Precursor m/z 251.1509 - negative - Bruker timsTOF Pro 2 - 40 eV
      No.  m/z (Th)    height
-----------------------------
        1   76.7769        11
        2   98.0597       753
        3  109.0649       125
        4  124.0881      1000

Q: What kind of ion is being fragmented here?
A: [M-H]-
Q: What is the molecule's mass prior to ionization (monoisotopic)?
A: 252.1586
Q: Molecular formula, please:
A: C12H20N4O2
Q: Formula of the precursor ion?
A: C12H19N4O2-
Q: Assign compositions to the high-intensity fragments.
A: 124.0881 C6H10N3-; 98.0597 C5H8NO-
Q: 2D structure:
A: CCc1cc(NC(=O)N2CCC(CO)C2)n(C)n1
